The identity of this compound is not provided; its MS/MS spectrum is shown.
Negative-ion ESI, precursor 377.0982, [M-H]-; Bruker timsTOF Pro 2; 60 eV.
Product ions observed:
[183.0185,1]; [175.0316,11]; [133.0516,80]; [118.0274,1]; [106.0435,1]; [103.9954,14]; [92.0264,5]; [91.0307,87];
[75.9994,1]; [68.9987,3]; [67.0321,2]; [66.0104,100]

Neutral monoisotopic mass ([M-H]-): 377.0982 + 1.0073 = 378.1055 Da
Mass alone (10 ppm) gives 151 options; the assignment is C16H13F3N6O2, error +0.7 ppm, RDBE 12.
Can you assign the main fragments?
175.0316 C9H4FN2O-, loss of C7H8F2N4O
133.0516 C6H5N4-, loss of C10H7F3N2O2
103.9954 C3F2NO-, loss of C13H12FN5O
Fragment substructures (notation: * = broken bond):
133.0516 *c1nc2nccc(C)n2n1
Match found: C16H13F3N6O2 / Cc1ccnc2nc(C(=O)Nc3cccc(C(=O)NCC(F)(F)F)c3)nn12
